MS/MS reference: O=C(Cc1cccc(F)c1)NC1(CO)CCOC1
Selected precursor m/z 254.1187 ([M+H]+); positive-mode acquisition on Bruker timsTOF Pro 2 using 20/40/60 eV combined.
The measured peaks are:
71.0504 3
83.0300 14
83.0500 10
100.0761 9
101.0604 7
109.0453 100
118.0866 22
154.0670 5
236.1087 19
254.1192 54
CCS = 153.2
